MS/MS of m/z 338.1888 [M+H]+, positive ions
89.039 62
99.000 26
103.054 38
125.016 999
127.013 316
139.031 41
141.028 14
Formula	C19H28ClNO2
Rdbe	6
Smiles	CC(C)(Cc1cccc(Cl)c1)C(=O)N1CCC(O)(CCC)CC1
Instrument	Bruker timsTOF Pro 2
Collision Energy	60 eV
Ccs	179.6
